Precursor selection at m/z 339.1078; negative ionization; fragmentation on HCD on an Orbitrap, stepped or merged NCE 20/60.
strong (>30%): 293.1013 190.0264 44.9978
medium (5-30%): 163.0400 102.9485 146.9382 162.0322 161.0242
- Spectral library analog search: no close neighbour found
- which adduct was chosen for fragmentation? [M+HCOO]-
- Monoisotopic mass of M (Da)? 294.1103
- Formula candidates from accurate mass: C10H19ClN4O4 (+0.4 ppm), C14H13F3N4 (+1.2 ppm), C15H18O6 (-2.5 ppm); 16 CHNOPSFCl formulas within 5 ppm
- Formula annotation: C15H18O6
- Can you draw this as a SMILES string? COc1cc(O)c2c(=O)oc(CC(O)CC(C)O)cc2c1
- Known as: 3-(2,4-dihydroxypentyl)-8-hydroxy-6-methoxyisochromen-1-one
